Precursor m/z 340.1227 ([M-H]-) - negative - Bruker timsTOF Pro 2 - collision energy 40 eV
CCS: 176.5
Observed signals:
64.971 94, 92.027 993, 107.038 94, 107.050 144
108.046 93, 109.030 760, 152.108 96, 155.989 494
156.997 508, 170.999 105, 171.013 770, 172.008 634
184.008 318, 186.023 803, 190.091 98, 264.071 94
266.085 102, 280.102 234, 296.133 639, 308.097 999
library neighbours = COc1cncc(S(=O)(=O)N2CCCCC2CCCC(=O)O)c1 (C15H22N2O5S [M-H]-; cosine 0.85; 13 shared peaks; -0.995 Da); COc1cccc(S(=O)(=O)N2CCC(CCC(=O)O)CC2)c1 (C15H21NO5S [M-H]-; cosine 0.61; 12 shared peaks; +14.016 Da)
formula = C16H23NO5S
fragments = 308.097 C15H18NO4S-; 186.023 C7H8NO3S-; 92.027 C6H4O-
smiles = COc1cccc(S(=O)(=O)N2CCCCC2CCCC(=O)O)c1
